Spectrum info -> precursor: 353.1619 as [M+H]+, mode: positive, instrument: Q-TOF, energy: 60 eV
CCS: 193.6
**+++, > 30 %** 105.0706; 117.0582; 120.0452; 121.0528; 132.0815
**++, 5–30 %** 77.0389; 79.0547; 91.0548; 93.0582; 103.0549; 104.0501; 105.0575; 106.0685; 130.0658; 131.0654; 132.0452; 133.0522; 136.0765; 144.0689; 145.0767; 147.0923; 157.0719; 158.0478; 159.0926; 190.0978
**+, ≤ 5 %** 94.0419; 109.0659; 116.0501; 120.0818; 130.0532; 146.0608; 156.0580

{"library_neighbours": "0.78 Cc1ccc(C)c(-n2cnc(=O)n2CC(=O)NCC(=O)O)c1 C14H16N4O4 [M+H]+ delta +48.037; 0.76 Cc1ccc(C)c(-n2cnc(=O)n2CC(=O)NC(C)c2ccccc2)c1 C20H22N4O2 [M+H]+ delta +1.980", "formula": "C19H20N4O3", "groups": "amide; methoxy; benzene ring", "smiles": "COc1ccccc1NC(=O)Cn1c(=O)ncn1-c1cc(C)ccc1C"}
